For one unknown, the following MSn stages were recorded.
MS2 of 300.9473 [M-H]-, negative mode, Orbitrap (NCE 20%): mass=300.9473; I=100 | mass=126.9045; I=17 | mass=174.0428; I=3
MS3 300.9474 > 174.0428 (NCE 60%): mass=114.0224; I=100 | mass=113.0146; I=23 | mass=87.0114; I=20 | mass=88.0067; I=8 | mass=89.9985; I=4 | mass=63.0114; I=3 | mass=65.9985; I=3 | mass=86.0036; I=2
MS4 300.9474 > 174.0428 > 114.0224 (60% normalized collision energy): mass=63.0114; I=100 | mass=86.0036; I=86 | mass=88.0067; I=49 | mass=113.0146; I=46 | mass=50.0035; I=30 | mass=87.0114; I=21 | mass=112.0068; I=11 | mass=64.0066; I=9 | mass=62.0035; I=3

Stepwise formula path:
C9H6IN2O2- -(I)-> C9H6N2O2- -(C2H4O2)-> C7H2N2-
Q: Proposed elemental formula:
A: C9H7IN2O2
Q: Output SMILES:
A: COC(=O)c1ccc2c(I)[nH]nc2c1
